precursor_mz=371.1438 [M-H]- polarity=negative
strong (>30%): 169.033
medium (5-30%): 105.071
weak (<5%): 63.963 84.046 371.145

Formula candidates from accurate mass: C20H24N2O3S (+0.8 ppm), C28H20O (-0.9 ppm), C14H26F2N2O5S (-5.3 ppm); 95 CHNOPSFCl formulas within 10 ppm. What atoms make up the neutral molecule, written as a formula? C20H24N2O3S. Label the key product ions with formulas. 169.033 C8H9O2S-; 105.071 C8H9-. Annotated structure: Cc1ccc(C)c(S(=O)(=O)NC(CN2CCCC2=O)c2ccccc2)c1. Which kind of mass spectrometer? Bruker timsTOF Pro 2. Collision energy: 40 eV. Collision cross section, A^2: 186.5.
